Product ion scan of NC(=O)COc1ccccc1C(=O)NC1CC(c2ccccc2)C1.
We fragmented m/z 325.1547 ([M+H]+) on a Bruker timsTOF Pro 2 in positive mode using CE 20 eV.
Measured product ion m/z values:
Strong (over 30%): 121.0296 [C7H5O2+] 150.0562 [C8H8NO2+] 178.0512 [C9H8NO3+] 325.1554 [C19H21N2O3+] | Medium (5 to 30%): 129.1030 131.0865 [C10H11+] 280.1341 [C18H18NO2+] 308.1287 [C19H18NO3+]
CCS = 185.0
